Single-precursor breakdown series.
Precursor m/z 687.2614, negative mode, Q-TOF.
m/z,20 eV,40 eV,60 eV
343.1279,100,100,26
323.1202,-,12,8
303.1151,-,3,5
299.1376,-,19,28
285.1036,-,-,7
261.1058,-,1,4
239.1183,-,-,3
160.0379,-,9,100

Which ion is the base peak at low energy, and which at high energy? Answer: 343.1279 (C16H18F3N2O3-) and 160.0379 (C7H5F3N-), respectively.
What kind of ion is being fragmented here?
[2M-H]-
Molecular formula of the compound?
C16H19F3N2O3
Give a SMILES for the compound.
Cc1ncc(C(F)(F)F)cc1C(=O)N1CCCC(CC(=O)O)CC1
